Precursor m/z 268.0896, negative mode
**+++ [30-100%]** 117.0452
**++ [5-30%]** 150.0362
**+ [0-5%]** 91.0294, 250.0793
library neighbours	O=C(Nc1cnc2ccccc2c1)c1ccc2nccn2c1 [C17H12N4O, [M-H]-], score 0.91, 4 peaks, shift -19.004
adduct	[M-H]-
neutral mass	269.0964
candidate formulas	C7H14ClF2N7 (+0.6 ppm), C15H12FN3O (+1.6 ppm), C9H14F3N3O3 (-6.9 ppm), C10H15N5O2S (+8.3 ppm); 21 CHNOPSFCl formulas within 10 ppm
formula	C15H12FN3O
precursor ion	C15H11FN3O-
name	N-(4-fluoro-2-methylphenyl)imidazo[1,2-a]pyridine-6-carboxamide
smiles	Cc1cc(F)ccc1NC(=O)c1ccc2nccn2c1
instrument	Bruker timsTOF Pro 2
collision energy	40 eV
ccs	171.3
